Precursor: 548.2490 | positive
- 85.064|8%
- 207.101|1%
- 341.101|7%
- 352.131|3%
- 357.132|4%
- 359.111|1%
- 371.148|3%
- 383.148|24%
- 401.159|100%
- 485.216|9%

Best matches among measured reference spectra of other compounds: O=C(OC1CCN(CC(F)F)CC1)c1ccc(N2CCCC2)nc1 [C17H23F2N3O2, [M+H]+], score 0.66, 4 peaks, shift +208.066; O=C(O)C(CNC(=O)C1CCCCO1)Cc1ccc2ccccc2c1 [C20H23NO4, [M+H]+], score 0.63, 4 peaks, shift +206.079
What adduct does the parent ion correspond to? [M+NH4]+
What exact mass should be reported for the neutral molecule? 530.2152
What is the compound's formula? C28H34O10
Biosynthetic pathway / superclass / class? Shikimates and Phenylpropanoids > Lignans > Dibenzocyclooctadienes lignans
Which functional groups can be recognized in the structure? lactone, alcohol, methoxy, benzene ring
Structural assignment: COc1cc2c(c(OC)c1OC)-c1c3cc4c(c1OCC(C)C(C)(O)C(=O)OC2C(C)(O)C(C)C3)OCO4
Which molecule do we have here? Gomisin D
Top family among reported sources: Schisandraceae
Instrument: Orbitrap ID-X
Which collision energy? NCE 20%
